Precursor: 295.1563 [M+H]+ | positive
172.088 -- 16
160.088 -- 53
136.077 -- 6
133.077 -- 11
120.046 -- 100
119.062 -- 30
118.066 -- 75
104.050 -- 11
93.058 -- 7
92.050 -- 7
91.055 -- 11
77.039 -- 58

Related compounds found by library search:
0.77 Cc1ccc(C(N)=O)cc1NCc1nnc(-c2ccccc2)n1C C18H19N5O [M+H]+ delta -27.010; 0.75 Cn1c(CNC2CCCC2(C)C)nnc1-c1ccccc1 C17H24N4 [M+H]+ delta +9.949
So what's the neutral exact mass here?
294.1481
Give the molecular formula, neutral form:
C17H18N4O
Annotate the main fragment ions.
120.046 C7H6NO+; 118.066 C8H8N+; 77.039 C6H5+
m/z 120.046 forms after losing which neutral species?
C10H13N3
Key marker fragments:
77.039 = phenyl
What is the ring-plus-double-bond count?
11
Any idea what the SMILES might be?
COc1ccccc1NCc1nnc(-c2ccccc2)n1C
Instrument:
Bruker timsTOF Pro 2
Collision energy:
60 eV
